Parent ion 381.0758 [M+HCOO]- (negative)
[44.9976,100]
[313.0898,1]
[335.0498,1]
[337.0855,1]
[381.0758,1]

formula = C15H16N2O5S
rdbe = 9
groups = amide; sulfonamide; benzene ring; piperazine
smiles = CC(=O)N1CCN(S(=O)(=O)c2ccc3oc(=O)ccc3c2)CC1
name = 1-acetyl-4-[(2-oxochromen-6-yl)sulfonyl]piperazine
instrument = Orbitrap ID-X
collision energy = NCE 15
